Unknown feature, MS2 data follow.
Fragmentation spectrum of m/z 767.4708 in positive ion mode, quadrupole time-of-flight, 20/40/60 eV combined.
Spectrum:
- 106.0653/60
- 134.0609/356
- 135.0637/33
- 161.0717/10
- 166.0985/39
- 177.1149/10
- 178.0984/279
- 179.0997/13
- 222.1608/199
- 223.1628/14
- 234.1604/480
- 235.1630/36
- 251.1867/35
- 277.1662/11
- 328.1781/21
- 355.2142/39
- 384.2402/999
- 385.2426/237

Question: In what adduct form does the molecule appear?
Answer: [2M+H]+
Question: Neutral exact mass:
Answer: 383.2321
Question: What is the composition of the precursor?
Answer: C42H59N10O4+
Question: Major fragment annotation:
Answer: 384.2402 C21H30N5O2+, 355.2142 C20H27N4O2+, 234.1604 C13H20N3O+, 222.1608 C12H20N3O+, 178.0984 C9H12N3O+, 166.0985 C8H12N3O+, 134.0609 C8H8NO+, 106.0653 C7H8N+
Question: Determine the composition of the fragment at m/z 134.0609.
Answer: C8H8NO+
Question: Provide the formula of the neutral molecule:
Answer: C21H29N5O2
Question: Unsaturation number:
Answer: 10
Question: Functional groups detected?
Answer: amide; lactam; pyrazole
Question: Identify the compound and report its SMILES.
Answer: Cn1cc(C2C(CNC(=O)c3cc[nH]c3C3CC3)CC(=O)N2C(C)(C)C)cn1
